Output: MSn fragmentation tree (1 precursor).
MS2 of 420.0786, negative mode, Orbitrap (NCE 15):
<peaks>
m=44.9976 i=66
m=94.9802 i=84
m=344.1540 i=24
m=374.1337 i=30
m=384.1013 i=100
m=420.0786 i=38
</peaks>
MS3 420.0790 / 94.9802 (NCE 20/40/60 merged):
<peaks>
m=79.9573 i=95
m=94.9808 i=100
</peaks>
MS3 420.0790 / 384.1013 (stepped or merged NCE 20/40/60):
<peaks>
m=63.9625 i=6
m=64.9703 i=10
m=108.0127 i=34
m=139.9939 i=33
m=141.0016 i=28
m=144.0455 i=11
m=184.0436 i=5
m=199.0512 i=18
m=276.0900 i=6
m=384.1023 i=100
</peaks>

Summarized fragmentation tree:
C19H19ClN3O4S-, minus ClH gives C19H18N3O4S-
Which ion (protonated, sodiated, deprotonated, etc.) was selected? [M+Cl]-
Molecular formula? C19H19N3O4S
Which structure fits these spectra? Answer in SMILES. CN(C)S(=O)(=O)c1ccc(C(=O)NCc2ccnc(-c3ccco3)c2)cc1
